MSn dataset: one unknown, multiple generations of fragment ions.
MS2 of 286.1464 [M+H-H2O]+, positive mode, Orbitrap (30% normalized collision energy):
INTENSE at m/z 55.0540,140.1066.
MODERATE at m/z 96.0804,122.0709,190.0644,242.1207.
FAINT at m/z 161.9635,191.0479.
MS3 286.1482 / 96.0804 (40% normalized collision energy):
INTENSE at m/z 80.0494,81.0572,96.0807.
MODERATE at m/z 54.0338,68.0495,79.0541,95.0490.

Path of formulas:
C14H24NO3S+, minus C8H14O3S gives C6H10N+
Q: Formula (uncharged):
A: C14H25NO4S
Q: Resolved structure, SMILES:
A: N1(S(=O)(=O)CCC2CCC2)CCCC(CCC(=O)O)C1
